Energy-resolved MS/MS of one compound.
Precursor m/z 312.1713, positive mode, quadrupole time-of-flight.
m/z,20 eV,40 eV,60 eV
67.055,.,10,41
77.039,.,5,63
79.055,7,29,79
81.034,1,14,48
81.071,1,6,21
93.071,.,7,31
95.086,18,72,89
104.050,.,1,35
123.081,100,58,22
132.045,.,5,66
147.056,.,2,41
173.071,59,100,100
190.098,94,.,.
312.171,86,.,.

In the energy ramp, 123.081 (C8H11O+) starts as the base peak and 173.071 (C10H9N2O+) ends as it.
Adduct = [M+H]+
Fragments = 190.098 C10H12N3O+; 173.071 C10H9N2O+; 147.056 C8H7N2O+; 123.081 C8H11O+; 104.050 C7H6N+; 95.086 C7H11+; 93.071 C7H9+; 81.071 C6H9+
Formula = C18H21N3O2
Smiles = O=c1c2ccccc2cnn1CCNC(=O)C1C2CCCCC21
